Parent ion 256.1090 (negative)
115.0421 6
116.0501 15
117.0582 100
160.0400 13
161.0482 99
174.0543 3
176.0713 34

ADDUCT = [M-H]-
CANDIDATE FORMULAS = C14H15N3O2 (-0.6 ppm), C11H19ClF3N (+1.8 ppm), C9H18F3N3S (-4.2 ppm), C11H16FN3O3 (-5.0 ppm), C12H14F3N3 (+8.9 ppm); 18 CHNOPSFCl formulas within 10 ppm
FORMULA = C14H15N3O2
FRAGMENTS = 176.0713 C10H10NO2-, 161.0482 C9H7NO2-, 160.0400 C9H6NO2-, 117.0582 C8H7N-, 116.0501 C8H6N-, 115.0421 C8H5N-
GROUPS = ester; methoxy; aniline nitrogen; benzene ring; pyrazole
SMILES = COC(=O)c1ccc2c(c1)CCN2Cc1cc[nH]n1
NAME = methyl 1-[(1H-pyrazol-3-yl)methyl]-2,3-dihydro-1H-indole-5-carboxylate
INSTRUMENT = Bruker timsTOF Pro 2
COLLISION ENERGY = 40 eV
CCS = 165.7
